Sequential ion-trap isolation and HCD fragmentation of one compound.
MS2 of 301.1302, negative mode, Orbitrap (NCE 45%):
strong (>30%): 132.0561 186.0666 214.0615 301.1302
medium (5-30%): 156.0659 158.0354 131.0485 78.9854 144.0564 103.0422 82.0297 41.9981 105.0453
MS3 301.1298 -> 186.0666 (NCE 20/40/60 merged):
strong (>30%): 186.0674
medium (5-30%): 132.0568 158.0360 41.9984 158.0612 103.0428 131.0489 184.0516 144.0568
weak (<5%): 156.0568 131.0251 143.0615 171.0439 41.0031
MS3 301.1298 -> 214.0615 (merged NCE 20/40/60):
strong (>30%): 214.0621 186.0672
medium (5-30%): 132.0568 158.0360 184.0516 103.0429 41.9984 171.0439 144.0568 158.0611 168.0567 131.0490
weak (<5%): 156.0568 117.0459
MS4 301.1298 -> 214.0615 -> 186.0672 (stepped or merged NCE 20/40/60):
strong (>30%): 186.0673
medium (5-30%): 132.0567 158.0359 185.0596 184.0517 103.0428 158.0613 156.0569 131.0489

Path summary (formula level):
C15H17N4O3- -(C5H9NO2)-> C10H8N3O-
C15H17N4O3- -(C4H9NO)-> C11H8N3O2- -(CO)-> C10H8N3O-
Q: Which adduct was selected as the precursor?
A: [M-H]-
Q: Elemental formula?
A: C15H18N4O3
Q: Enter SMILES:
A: COCCN1CC(C(=O)Nc2ccc3[nH]ncc3c2)CC1=O
